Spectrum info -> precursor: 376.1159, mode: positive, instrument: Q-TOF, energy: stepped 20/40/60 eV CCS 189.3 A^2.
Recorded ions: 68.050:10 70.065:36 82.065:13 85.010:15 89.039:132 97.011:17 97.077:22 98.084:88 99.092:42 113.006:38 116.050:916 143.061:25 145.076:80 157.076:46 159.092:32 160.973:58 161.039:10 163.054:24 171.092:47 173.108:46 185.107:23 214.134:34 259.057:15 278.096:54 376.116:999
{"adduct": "[M+H]+", "formula": "C18H21N3O2S2", "rdbe": "10", "smiles": "Cc1ccc(S(=O)(=O)N2CCCN(Cc3ccc(C#N)cc3)CC2)s1"}
